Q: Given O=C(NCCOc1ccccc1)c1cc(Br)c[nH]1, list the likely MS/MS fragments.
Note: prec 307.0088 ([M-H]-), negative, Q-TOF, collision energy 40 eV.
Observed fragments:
strong (>30%): 93.035 [C6H5O-] 168.941 [C5H2BrN2-] 182.957 [C6H4BrN2-]
medium (5-30%): 78.920 [Br-] 143.946 [C4H3BrN-] 212.966 [C7H6BrN2O-]
